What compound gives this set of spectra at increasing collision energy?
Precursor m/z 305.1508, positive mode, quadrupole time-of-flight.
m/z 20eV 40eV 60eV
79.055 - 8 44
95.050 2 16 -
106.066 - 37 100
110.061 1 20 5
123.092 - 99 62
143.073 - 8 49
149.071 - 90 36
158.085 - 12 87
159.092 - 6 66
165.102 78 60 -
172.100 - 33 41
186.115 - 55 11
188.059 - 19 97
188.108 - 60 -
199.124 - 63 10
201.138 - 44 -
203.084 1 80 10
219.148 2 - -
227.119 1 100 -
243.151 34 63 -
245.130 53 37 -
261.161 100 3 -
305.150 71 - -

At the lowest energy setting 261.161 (C15H21N2O2+) is the base peak; at the highest, 106.066 (C7H8N+) is.
adduct: [M+H]+
formula: C16H20N2O4
smiles: CC(=O)N(C)c1cccc(NC(=O)C2(C(=O)O)CCCC2)c1
